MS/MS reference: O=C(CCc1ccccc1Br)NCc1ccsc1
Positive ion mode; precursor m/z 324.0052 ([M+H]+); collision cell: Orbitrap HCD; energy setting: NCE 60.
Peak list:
- TALL [> 30 %]: 97.010 [C5H5S+]
- MEDIUM [5–30 %]: 182.980 [C8H8Br+] 104.062 [C8H8+]
- SHORT [≤ 5 %]: 168.964 [C7H6Br+] 53.038
